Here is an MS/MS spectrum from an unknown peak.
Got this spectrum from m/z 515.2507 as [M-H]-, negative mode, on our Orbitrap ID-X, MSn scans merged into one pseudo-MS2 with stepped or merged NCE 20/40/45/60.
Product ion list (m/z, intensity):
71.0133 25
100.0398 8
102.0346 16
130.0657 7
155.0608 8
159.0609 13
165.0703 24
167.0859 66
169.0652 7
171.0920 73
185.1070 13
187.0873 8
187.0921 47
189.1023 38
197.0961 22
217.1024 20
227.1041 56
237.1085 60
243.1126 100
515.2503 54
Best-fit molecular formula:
C29H35F3N2O3
What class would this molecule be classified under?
Benzenoids > Benzene and substituted derivatives > Trifluoromethylbenzenes
Library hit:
Siponimod
Identify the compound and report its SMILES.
CCc1cc(C(C)=NOCc2ccc(C3CCCCC3)c(C(F)(F)F)c2)ccc1CN1CC(C(=O)O)C1
